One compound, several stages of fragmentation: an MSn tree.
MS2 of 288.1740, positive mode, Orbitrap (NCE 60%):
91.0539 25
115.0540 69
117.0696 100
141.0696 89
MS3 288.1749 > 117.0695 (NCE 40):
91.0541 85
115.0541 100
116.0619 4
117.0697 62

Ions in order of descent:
C21H22N+ -(C12H13N)-> C9H9+
Which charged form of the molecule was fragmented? [M+H]+. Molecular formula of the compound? C21H21N. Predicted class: Benzenoids / Naphthalenes. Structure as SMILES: CN(CC=Cc1ccccc1)Cc1cccc2ccccc12. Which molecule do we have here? Naftifine.
